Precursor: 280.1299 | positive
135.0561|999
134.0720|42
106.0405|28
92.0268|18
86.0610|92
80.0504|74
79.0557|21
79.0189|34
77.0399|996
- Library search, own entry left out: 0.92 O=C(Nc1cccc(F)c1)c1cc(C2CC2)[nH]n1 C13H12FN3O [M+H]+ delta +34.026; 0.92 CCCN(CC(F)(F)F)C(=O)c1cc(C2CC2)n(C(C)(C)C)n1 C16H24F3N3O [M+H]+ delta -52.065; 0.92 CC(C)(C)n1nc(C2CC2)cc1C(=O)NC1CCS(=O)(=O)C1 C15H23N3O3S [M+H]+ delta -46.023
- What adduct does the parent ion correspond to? [M+H]+
- neutral_monoisotopic_mass: 279.1219
- Possible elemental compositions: C14H13N7 (-2.2 ppm), C13H17N3O4 (+2.6 ppm), C8H18ClN7O2 (+5.6 ppm), C13H17F4NO (-7.2 ppm), C10H21N3O4S (-9.5 ppm); 18 CHNOPSFCl formulas within 10 ppm
- Molecular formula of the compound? C13H17N3O4
- Annotated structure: C1(CC(=O)O)COCCN1C(=O)c1cc(C2CC2)[nH]n1
- Which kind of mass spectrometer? Bruker timsTOF Pro 2
- Energy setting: 60 eV
- Collision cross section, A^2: 163.8
